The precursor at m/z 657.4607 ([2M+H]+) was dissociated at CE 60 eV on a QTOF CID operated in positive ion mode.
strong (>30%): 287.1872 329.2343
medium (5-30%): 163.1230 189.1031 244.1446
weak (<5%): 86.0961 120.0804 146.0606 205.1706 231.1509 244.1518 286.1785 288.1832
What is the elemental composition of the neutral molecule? C19H28N4O. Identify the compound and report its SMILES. CC(C)N1CCN(c2ccc(C(=O)NCC(C)(C)C#N)cc2)CC1.
